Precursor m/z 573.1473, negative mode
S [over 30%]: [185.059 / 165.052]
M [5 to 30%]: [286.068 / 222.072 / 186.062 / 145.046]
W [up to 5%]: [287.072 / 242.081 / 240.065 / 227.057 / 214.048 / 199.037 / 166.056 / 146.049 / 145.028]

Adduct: [2M-H]-
Neutral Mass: 287.0769
Formula: C13H12F3NO3
Precursor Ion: C26H23F6N2O6-
Smiles: CN1C(=O)CC(C(=O)O)C1c1ccc(C(F)(F)F)cc1
Instrument: Bruker timsTOF Pro 2
Collision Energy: 60 eV
Ccs: 226.9
